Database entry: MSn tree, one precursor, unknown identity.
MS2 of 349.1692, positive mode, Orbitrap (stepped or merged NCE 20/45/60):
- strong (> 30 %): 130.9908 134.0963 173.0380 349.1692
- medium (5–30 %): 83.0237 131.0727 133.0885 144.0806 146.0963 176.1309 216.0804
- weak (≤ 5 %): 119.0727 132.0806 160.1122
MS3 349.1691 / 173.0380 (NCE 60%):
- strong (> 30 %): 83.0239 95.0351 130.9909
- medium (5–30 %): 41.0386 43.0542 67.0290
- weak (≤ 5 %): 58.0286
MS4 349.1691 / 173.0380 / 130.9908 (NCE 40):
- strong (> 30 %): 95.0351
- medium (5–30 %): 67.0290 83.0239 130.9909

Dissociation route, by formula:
C17H25N4O2S+, minus C11H16N2 gives C6H9N2O2S+, minus C3H6 gives C3H3N2O2S+
What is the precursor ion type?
[M+H]+
What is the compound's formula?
C17H24N4O2S
Top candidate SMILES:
n1cc(S(=O)(=O)N2CCN(C)CC2c2ccccc2)cn1C(C)C
